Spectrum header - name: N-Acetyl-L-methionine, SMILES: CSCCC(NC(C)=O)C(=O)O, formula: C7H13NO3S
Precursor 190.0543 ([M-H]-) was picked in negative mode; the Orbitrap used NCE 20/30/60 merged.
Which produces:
46.9956	999	CH3S-
148.0434	593	C5H10NO2S-
142.0507	451	C6H8NO3-
190.0541	227	C7H12NO3S-
84.0450	158	C4H6NO-
98.0607	111	C5H8NO-
112.0400	54	C5H6NO2-
57.0341	21	C3H5O-
